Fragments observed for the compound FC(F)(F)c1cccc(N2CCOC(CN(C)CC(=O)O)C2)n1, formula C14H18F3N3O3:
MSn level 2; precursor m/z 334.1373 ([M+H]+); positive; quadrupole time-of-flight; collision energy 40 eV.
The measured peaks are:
major, > 30 %: 189.0638 [C8H8F3N2+]
moderate, 5–30 %: 74.0607 [C3H8NO+],102.0554 [C4H8NO2+],128.0711 [C6H10NO2+],146.0220 [C6H3F3N+],169.0574 [C8H7F2N2+],173.0327 [C7H4F3N2+],175.0480 [C7H6F3N2+],201.0636 [C9H8F3N2+],203.0794 [C9H10F3N2+],245.0900 [C11H12F3N2O+]
minor, ≤ 5 %: 142.0464,155.0419 [C7H5F2N2+],181.0578,219.0746 [C9H10F3N2O+],233.0901 [C10H12F3N2O+]
Collision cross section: 162.5
